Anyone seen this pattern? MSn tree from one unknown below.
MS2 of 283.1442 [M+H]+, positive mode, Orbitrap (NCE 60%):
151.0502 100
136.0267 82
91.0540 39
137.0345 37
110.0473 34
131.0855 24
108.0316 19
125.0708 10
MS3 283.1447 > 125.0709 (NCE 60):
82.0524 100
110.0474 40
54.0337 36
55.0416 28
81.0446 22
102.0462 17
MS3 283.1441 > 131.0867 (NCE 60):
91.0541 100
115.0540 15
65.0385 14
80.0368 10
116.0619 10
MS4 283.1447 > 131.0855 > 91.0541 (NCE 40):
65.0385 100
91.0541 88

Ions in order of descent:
C17H19N2O2+ -(C11H10O)-> C6H9N2O+
C17H19N2O2+ -(C7H8N2O2)-> C10H11+ -(C3H4)-> C7H7+
Identify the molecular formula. C17H18N2O2. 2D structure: COc1ccc(NC(=O)C(c2ccccc2)C2CC2)cn1.
